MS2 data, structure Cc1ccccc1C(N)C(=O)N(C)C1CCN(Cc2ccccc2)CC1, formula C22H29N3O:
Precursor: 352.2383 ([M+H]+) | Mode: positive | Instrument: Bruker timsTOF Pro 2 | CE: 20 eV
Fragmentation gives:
strong (>30%): 172.1128 352.2397
medium (5-30%): 120.0815 174.1285 203.1551 205.1711 335.2127
weak (<5%): 91.0556 146.0975 202.1231 216.1396 307.2176
